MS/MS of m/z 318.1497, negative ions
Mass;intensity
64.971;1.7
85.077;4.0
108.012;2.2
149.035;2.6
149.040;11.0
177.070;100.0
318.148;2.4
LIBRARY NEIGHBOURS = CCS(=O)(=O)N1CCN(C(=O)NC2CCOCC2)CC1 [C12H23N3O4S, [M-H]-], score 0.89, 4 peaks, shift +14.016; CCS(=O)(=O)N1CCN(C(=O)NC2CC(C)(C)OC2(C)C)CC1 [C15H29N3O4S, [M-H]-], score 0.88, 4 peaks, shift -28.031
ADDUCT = [M-H]-
NEUTRAL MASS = 319.1566
CANDIDATE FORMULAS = C13H25N3O4S (+1.3 ppm), C14H21N7S (-2.9 ppm), C14H18FN7O (+4.0 ppm), C11H22FN7OS (-6.5 ppm), C19H20F3N (+6.9 ppm); 30 CHNOPSFCl formulas within 10 ppm
FORMULA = C13H25N3O4S
SMILES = CCS(=O)(=O)N1CCN(C(=O)NC2CCCOCC2)CC1
INSTRUMENT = Bruker timsTOF Pro 2
COLLISION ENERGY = 20/40/60 eV combined
CCS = 176.3
